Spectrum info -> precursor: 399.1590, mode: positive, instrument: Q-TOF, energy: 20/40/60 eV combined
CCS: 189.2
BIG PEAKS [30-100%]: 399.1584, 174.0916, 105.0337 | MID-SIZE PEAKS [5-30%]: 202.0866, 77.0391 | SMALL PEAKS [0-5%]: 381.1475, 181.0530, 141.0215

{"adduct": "[M+H]+", "candidate_formulas": "C21H23ClN4O2 (+1.9 ppm), C17H31ClO6S (-3.2 ppm), C18H29ClF2O3S (+5.8 ppm); 136 CHNOPSFCl formulas within 10 ppm", "formula": "C21H23ClN4O2", "diagnostic_ions": "105.0337 = benzoyl, 77.0391 = phenyl", "groups": "amide; benzene ring; pyridine; pyrrolidine; aryl chloride", "smiles": "O=C(NC1CCN(c2ncccc2Cl)C1)C1CCCN1C(=O)c1ccccc1"}
